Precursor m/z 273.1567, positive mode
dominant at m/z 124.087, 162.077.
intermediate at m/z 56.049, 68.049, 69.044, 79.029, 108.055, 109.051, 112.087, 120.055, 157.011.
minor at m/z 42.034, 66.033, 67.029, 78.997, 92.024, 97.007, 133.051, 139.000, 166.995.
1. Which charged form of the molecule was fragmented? [M+H]+
2. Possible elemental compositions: C8H21FN4O5 (-0.6 ppm), C12H16N8 (-1.4 ppm), C14H19F3N2 (-2.2 ppm), C11H20N4O4 (+3.6 ppm), C9H22F2N4OS (+4.4 ppm)
3. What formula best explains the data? C12H16N8
4. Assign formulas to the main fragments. 162.077 C7H8N5+; 124.087 C6H10N3+; 120.055 C6H6N3+; 112.087 C5H10N3+; 108.055 C5H6N3+
5. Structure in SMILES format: Cc1cc(NCCc2nnc(C)n2C)n2ncnc2n1
6. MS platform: Orbitrap ID-X
7. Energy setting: 60% (normalized)
